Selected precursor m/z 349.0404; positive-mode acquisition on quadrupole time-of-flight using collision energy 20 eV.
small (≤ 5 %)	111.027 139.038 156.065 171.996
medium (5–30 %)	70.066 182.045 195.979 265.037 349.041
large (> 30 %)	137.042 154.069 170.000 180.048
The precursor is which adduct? [M+H]+. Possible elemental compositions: C12H11F3N4OS2 (+1.4 ppm), C8H15Cl2FN6O2S (-2.0 ppm), C9H16Cl2FN4O3P (+2.9 ppm); 132 CHNOPSFCl formulas within 10 ppm. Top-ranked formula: C12H11F3N4OS2. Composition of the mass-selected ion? C12H12F3N4OS2+. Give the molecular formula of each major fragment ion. 265.037 C8H8F3N4OS+, 195.979 C4HF3N3OS+, 180.048 C9H10NOS+, 170.000 C3H3F3N3S+, 154.069 C8H12NS+, 137.042 C8H9S+, 70.066 C4H8N+. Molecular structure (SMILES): O=C(Nc1nnc(C(F)(F)F)s1)N1CCCC1c1cccs1. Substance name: 2-(thiophen-2-yl)-N-[5-(trifluoromethyl)-1,3,4-thiadiazol-2-yl]pyrrolidine-1-carboxamide.
